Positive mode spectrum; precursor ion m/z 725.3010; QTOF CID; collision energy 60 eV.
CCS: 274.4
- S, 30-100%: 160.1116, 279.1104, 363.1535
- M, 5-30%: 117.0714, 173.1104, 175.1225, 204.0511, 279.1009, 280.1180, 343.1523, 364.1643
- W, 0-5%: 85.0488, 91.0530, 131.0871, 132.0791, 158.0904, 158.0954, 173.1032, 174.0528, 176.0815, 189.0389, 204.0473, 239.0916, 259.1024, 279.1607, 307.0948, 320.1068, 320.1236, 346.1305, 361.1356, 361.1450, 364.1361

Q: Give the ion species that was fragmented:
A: [2M+H]+
Q: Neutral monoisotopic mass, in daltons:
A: 362.1467
Q: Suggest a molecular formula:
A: C17H17F3N6
Q: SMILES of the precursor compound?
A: CN1CCC(Nc2cc(C(F)(F)F)nc3ncnn23)C1c1ccccc1
Q: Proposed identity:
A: 1-methyl-2-phenyl-N-[5-(trifluoromethyl)-[1,2,4]triazolo[1,5-a]pyrimidin-7-yl]pyrrolidin-3-amine
